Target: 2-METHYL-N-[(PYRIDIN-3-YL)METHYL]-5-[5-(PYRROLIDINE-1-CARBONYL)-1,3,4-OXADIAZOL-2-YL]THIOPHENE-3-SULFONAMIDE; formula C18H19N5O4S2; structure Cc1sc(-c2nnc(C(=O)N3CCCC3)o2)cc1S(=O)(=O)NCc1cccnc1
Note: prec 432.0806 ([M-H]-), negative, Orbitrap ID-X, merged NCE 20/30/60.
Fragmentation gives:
432.0795; 39% (C18H18N5O4S2-) | 386.0518; 3% | 292.0208; 4% (C12H10N3O2S2-) | 262.0644; 5% | 169.0067; 72% (C6H5N2O2S-) | 122.0062; 10% | 64.9696; 100% (HO2S-) | 63.9618; 5% (O2S-)
